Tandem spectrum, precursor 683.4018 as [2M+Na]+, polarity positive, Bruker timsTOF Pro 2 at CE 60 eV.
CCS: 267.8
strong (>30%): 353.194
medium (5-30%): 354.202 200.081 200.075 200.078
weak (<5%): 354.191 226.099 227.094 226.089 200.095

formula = C18H26N4O2
groups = amide, tertiary amine, pyridine, pyrrolidine
smiles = C(C)(C(=O)Nc1ccc(NC(=O)C2CC2)nc1)N1C(C)CCC1C
